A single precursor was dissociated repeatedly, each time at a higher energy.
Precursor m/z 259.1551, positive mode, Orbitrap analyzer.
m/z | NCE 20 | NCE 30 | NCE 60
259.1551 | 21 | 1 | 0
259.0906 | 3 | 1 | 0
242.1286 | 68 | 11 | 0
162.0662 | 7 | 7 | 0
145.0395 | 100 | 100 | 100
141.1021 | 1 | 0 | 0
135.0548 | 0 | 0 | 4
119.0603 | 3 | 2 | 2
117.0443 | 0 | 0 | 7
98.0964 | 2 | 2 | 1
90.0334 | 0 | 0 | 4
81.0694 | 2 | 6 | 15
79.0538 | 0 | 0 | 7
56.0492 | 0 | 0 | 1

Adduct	[M+H]+
Formula	C14H18N4O
Smiles	NC1CCC(NC(=O)c2cnn3ccccc23)CC1
